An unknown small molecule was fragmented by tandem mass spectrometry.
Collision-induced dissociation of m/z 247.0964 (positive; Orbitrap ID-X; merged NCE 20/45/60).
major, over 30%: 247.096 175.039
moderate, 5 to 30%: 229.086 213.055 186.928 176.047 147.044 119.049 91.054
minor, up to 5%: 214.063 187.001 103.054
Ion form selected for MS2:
[M+H]+
Anyone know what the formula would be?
C14H14O4
Propose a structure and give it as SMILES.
CC(C)(O)C1Cc2cc3ccc(=O)oc3cc2O1
Can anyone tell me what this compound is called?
Nodakenetin
From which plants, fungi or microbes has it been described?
Angelica gigas, Angelica decursiva and others
